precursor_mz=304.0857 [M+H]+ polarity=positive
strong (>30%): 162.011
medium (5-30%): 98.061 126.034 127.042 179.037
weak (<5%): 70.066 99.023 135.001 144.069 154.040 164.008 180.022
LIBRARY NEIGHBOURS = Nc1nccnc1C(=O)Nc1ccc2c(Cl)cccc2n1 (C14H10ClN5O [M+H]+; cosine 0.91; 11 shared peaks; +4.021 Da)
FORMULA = C15H14ClN3O2
SMILES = O=C1CCCC(C(=O)Nc2ccc3ccc(Cl)cc3n2)N1
INSTRUMENT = Bruker timsTOF Pro 2
COLLISION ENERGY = 60 eV
CCS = 172.3
